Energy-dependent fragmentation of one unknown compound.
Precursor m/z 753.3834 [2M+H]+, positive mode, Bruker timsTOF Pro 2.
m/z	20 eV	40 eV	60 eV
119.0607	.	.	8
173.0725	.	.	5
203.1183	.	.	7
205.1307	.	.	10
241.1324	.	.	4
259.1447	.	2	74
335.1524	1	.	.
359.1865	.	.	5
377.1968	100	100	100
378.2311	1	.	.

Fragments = 377.1968 C22H25N4O2+, 259.1447 C15H19N2O2+
Formula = C22H24N4O2
Smiles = CCN(C(=O)CCn1cnc2ccccc21)C1CCN(c2ccccc2)C1=O
Name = 3-(1H-1,3-benzodiazol-1-yl)-N-ethyl-N-(2-oxo-1-phenylpyrrolidin-3-yl)propanamide
